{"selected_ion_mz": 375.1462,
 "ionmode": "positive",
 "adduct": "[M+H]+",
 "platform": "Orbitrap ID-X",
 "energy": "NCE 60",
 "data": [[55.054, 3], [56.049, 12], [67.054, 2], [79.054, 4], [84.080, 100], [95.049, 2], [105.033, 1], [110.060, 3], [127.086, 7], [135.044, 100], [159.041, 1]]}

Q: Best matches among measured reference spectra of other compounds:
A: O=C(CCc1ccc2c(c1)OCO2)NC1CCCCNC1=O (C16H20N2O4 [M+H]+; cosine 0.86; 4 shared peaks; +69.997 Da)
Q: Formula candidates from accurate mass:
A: C18H19FN4O4 (-0.3 ppm), C21H18N4O3 (+2.8 ppm), C12H25Cl2FN6O2 (-2.9 ppm), C15H20F2N4O5 (-3.3 ppm); 55 CHNOPSFCl formulas within 5 ppm
Q: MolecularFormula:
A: C18H19FN4O4
Q: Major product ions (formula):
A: 135.044 C8H7O2+; 84.080 C5H10N+; 56.049 C3H6N+
Q: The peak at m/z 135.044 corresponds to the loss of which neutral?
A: C10H13FN4O2
Q: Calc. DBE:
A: 11
Q: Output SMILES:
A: O=C(NCc1ccc2c(c1)OCO2)N1CCCC(Oc2ncc(F)cn2)C1
